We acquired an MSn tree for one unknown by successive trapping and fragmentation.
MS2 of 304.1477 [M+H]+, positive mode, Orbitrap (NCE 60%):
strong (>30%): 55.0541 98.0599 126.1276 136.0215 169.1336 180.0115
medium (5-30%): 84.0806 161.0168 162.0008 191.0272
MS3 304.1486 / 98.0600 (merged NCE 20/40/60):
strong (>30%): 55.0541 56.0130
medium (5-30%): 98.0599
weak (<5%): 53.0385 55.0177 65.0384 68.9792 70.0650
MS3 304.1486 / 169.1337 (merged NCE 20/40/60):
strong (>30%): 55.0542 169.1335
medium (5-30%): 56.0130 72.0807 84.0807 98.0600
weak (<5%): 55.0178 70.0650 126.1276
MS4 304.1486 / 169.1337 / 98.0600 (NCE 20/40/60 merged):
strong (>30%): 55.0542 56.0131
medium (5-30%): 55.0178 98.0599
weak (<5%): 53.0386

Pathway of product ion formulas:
C16H22N3OS+, minus C11H14N2S gives C5H8NO+
C16H22N3OS+, minus C7H5NS gives C9H17N2O+, minus C4H9N gives C5H8NO+
{"formula": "C16H21N3OS", "smiles": "O=C(NCCCCN1CCCC1)c1nc2ccccc2s1"}
